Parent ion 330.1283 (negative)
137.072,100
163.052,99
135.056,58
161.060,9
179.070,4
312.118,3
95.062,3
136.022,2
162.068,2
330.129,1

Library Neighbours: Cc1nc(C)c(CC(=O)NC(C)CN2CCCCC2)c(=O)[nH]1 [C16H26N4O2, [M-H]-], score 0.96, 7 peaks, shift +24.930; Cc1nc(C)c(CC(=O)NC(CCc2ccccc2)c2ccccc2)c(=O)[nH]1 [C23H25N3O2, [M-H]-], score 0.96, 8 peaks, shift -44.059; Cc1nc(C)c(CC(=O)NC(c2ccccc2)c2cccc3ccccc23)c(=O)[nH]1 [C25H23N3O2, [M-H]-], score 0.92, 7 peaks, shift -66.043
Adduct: [M-H]-
Neutral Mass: 331.1354
Formula: C17H21N3O2S
Rdbe: 9
Name: 2-(2,4-dimethyl-6-oxo-1,6-dihydropyrimidin-5-yl)-N-{1-[4-(methylsulfanyl)phenyl]ethyl}acetamide
Smiles: CSc1ccc(C(C)NC(=O)Cc2c(C)nc(C)[nH]c2=O)cc1
Instrument: Bruker timsTOF Pro 2
Collision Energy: 40 eV
Ccs: 179.5
